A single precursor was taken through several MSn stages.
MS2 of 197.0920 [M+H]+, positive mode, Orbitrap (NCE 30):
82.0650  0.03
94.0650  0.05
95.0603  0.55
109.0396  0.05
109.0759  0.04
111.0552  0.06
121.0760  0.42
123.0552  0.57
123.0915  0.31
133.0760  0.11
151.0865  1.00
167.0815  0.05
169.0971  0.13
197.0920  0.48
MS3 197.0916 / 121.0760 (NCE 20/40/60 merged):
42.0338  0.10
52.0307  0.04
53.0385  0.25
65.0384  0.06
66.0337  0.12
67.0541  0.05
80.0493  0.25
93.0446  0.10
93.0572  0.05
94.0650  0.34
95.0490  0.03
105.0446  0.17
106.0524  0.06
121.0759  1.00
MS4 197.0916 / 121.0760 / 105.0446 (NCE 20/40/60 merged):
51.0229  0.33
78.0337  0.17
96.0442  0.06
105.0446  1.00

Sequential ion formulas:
C9H13N2O3+, minus C2H4O3 gives C7H9N2+, minus CH4 gives C6H5N2+
What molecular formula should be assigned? C9H12N2O3
Enter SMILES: Cn1cc(C2CCOC2C(=O)O)cn1
